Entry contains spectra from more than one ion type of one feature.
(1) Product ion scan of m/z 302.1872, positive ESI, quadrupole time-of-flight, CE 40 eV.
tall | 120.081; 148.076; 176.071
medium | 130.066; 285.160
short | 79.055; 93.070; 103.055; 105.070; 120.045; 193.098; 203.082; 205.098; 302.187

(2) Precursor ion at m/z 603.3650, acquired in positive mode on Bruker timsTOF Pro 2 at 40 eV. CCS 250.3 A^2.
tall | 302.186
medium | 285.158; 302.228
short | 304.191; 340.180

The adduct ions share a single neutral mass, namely 301.1799 from 302.1872 as [M+H]+; 301.1789 from 603.3650 as [2M+H]+.
Question: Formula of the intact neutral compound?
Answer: C17H23N3O2
Question: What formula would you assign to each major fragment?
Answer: from the [2M+H]+ precursor, 302.186 C17H24N3O2+; 285.158 C17H21N2O2+
Question: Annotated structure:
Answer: NC12CCCC1CN(C(=O)c1cc(=O)[nH]c3c1CCCC3)C2
